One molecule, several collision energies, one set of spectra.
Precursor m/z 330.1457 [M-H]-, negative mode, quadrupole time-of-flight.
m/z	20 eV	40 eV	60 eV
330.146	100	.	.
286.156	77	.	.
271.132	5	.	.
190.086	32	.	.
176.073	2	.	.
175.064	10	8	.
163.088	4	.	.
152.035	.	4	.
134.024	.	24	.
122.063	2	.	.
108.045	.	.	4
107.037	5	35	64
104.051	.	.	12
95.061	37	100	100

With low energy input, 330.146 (C17H20N3O4-) is the prominent product ion; with high energy input, 95.061 (C5H7N2-) is.
Propose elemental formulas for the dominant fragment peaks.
286.156 C16H20N3O2-; 190.086 C11H12NO2-; 175.064 C10H9NO2-; 134.024 C7H4NO2-; 104.051 C7H6N-; 95.061 C5H7N2-
Based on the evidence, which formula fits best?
C17H21N3O4
Top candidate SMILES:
COc1cc(C(=O)O)ccc1NC(=O)CC(C)n1nc(C)cc1C
